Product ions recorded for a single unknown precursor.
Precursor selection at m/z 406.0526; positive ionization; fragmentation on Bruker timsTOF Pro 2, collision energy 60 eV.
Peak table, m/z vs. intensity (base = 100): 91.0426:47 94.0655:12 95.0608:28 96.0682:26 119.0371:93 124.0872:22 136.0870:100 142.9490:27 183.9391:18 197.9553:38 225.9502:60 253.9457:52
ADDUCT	[M+H]+
NEUTRAL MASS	405.0437
PRECURSOR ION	C16H17BrN5O3+
FRAGMENTS	225.9502 C8H5BrNO2+; 136.0870 C7H10N3+; 119.0371 C5H3N4+
FORMULA	C16H16BrN5O3
RDBE	11
GROUPS	amide, lactam, benzene ring, aryl bromide
SMILES	Cn1nc(C2CC2)nc1CNC(=O)c1cc(Br)cc2c1NC(=O)CO2
